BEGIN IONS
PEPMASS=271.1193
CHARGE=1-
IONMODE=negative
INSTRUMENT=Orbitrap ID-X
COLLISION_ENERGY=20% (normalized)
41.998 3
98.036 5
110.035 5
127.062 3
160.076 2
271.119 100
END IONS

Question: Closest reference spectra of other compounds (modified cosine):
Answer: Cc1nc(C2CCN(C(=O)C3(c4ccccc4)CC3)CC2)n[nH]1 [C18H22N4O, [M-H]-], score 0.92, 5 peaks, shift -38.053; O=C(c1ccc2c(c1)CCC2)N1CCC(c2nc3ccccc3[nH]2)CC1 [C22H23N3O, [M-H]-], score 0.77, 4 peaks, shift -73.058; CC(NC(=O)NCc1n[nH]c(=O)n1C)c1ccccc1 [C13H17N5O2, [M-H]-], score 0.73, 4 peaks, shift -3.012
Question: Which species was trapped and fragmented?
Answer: [M-H]-
Question: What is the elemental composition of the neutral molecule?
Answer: C14H16N4O2
Question: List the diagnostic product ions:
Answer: 41.998 = cyanate
Question: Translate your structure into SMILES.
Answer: O=C(NCCc1n[nH]c(=O)[nH]1)C1CC1c1ccccc1
